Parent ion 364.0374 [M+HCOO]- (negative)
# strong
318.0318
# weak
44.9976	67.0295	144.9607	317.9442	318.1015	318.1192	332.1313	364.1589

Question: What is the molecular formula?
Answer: C14H11Cl2N5
Question: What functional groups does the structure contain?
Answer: benzene ring; imidazole; pyrimidine; aryl chloride
Question: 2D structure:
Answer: Clc1ccc(CNc2cc(-n3ccnc3)ncn2)c(Cl)c1
Question: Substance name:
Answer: N-[(2,4-dichlorophenyl)methyl]-6-(1H-imidazol-1-yl)pyrimidin-4-amine
Question: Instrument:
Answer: Orbitrap ID-X
Question: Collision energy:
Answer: stepped or merged NCE 15/20/60
